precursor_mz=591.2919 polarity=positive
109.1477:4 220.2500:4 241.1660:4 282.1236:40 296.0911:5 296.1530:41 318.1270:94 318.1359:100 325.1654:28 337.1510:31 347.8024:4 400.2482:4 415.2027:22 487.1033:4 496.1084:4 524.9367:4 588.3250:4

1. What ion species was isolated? [2M+H]+
2. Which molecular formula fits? C16H17N5O
3. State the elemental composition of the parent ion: C32H35N10O2+
4. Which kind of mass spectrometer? Bruker timsTOF Pro 2
5. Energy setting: 40 eV
6. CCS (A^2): 258.1
